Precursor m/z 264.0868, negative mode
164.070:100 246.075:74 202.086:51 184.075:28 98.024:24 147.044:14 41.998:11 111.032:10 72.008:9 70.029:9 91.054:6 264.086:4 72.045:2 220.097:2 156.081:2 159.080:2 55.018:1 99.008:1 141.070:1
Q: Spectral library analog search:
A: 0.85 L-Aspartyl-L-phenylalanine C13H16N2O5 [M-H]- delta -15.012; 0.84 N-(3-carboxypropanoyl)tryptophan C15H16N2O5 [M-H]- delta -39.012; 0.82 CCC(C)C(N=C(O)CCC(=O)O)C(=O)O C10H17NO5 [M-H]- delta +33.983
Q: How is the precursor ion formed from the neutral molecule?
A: [M-H]-
Q: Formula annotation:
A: C13H15NO5
Q: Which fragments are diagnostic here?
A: 41.998 = cyanate
Q: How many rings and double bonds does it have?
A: 7
Q: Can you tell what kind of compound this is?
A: Amino acids, peptides, and analogues
Q: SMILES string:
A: O=C(O)CCC(=O)NC(Cc1ccccc1)C(=O)O
Q: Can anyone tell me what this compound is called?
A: Succinic acid L-phenylalanine
Q: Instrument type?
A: Orbitrap ID-X
Q: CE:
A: stepped or merged NCE 15/20/60
